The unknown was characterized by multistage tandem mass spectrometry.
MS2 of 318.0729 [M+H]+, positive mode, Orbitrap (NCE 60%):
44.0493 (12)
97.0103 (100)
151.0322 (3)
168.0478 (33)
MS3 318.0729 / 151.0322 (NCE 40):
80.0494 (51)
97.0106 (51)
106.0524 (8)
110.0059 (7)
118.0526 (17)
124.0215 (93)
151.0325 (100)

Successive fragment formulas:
C15H16N3OS2+, minus C8H9NOS gives C7H7N2S+
Q: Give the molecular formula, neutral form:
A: C15H15N3OS2
Q: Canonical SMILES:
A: O=C(Cc1cccs1)NCCn1ccc(-c2ccsc2)n1
